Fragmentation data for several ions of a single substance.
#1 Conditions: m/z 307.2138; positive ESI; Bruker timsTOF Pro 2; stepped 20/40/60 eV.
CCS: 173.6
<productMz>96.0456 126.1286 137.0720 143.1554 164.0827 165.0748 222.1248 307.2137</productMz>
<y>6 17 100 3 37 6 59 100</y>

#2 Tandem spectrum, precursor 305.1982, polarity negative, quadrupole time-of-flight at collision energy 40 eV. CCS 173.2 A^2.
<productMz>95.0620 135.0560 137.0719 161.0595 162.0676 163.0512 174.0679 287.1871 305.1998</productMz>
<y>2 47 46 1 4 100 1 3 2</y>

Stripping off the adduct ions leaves 306.2065 from 307.2138 as [M+H]+, 306.2055 from 305.1982 as [M-H]-.
Formula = C16H26N4O2
Fragments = from the [M+H]+ precursor, 222.1248 C11H16N3O2+; 164.0827 C8H10N3O+; 137.0720 C7H9N2O+; 126.1286 C8H16N+; 96.0456 C5H6NO+
Smiles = O=c1[nH]c(C)nc(C)c1CC(=O)NC(C)CN1CCCCC1
